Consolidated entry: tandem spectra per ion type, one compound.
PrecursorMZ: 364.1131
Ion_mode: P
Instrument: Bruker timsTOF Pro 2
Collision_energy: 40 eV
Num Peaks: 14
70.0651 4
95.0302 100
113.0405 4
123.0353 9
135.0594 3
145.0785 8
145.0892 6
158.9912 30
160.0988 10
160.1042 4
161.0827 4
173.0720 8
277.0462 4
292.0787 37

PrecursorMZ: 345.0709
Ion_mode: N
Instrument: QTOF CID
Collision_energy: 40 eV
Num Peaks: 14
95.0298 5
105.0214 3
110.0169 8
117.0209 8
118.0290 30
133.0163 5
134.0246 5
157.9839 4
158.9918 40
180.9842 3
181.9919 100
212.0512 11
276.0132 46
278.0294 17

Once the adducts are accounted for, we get 346.0793 from 364.1131 as [M+NH4]+; 346.0782 from 345.0709 as [M-H]-.
Formula	C17H15FN2O3S
Fragments	from the [M+NH4]+ precursor, 292.0787 C15H15FNO2S+, 161.0827 C10H11NO+, 158.9912 C6H4FO2S+, 95.0302 C6H4F+, 70.0651 C4H8N+
Smiles	CC(C)(C#N)C(=O)Nc1ccc(S(=O)(=O)c2ccc(F)cc2)cc1
